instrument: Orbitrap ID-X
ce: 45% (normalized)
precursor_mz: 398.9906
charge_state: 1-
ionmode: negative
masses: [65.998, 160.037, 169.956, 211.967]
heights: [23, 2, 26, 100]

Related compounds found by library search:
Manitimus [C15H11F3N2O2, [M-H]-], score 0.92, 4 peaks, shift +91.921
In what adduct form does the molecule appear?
[M-H]-
Molecular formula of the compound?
C17H9Cl2F3N2O2
Assign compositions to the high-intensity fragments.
211.967 C9H4Cl2NO-, 65.998 C3NO-
Deduced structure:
N#CC(C(=O)Nc1ccc(C(F)(F)F)cc1)=C(O)c1cc(Cl)cc(Cl)c1
Known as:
TPC2-A1-N
